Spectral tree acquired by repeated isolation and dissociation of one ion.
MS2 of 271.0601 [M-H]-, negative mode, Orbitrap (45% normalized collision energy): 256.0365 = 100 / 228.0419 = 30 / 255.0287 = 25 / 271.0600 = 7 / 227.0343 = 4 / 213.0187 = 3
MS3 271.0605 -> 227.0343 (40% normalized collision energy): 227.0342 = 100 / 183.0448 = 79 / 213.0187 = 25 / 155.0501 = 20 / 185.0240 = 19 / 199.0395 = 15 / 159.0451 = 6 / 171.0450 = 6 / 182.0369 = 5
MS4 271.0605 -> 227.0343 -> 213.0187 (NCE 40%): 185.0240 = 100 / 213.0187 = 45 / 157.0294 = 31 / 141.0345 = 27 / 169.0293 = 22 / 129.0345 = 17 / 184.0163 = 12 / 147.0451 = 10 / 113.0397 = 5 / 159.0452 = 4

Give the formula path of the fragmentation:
C15H11O5- -(C2H4O)-> C13H7O4- -(CH2)-> C12H5O4-
formula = C15H12O5
class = Phenylpropanoids and polyketides > Coumarins and derivatives
name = Alternariol monomethyl ether
smiles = COc1cc(O)c2c(=O)oc3cc(O)cc(C)c3c2c1
